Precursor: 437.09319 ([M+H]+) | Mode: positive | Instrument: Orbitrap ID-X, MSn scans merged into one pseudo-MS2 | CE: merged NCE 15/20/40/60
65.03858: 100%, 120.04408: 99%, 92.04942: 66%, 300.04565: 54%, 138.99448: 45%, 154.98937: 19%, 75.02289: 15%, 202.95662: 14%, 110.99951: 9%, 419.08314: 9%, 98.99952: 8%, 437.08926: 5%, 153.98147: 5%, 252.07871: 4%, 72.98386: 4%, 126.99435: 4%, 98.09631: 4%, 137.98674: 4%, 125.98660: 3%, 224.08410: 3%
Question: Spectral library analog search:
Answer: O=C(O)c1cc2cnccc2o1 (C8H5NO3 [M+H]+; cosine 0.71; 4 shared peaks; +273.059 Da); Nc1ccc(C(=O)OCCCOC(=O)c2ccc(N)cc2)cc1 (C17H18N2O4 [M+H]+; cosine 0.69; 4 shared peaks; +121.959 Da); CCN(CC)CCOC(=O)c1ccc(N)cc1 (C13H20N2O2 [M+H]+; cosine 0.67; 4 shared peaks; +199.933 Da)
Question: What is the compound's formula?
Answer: C20H21ClN2O5S
Question: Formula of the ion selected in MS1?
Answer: C20H22ClN2O5S+
Question: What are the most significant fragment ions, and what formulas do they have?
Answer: 120.04408 C7H6NO+, 92.04942 C6H6N+, 65.03858 C5H5+
Question: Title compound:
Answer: 2-[5-(Azepane-1-sulfonyl)-2-chloro-benzoylamino]-benzoic acid
Question: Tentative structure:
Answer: O=C(Nc1ccccc1C(=O)O)c1cc(S(=O)(=O)N2CCCCCC2)ccc1Cl
